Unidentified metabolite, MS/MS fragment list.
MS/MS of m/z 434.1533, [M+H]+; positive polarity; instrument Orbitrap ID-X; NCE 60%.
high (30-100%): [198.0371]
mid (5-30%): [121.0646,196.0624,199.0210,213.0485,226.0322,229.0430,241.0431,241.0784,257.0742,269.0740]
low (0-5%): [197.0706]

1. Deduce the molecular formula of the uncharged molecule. C24H23N3O3S
2. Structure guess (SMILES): CCN1C(=O)c2cccnc2Sc2cc(CNC(=O)COc3cccc(C)c3)ccc21
3. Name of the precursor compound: N-[(6-ETHYL-5-OXO-5,6-DIHYDROPYRIDO[2,3-B][1,5]BENZOTHIAZEPIN-9-YL)METHYL]-2-(3-METHYLPHENOXY)ACETAMIDE
